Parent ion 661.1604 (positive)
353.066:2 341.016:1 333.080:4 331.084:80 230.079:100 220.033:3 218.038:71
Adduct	[2M+H]+
Formula	C13H13F3N4OS
Fragments	331.084 C13H14F3N4OS+; 230.079 C11H11F3NO+; 218.038 C10H8N3OS+
Rdbe	8
Smiles	c1(C(=O)N(C)CC(F)(F)F)ccc(CSc2nnc[nH]2)cc1
Instrument	Bruker timsTOF Pro 2
Collision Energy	40 eV
Ccs	235.6
